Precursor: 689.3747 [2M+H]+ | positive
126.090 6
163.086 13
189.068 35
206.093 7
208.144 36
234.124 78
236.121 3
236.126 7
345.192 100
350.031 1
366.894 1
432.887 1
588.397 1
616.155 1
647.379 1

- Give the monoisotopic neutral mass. 344.1848
- Neutral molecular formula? C18H24N4O3
- Annotated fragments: 345.192 C18H25N4O3+, 234.124 C12H16N3O2+, 208.144 C11H18N3O+
- Identified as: (2S,3S)-1-ethyl-N-[2-(furan-2-yl)ethyl]-2-(1-methyl-1H-pyrazol-5-yl)-6-oxopiperidine-3-carboxamide
- Annotation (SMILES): c1cnn(C)c1C1C(C(=O)NCCc2ccco2)CCC(=O)N1CC
- Which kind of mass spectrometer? Bruker timsTOF Pro 2
- CE: stepped 20/40/60 eV
- Collision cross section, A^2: 271.7
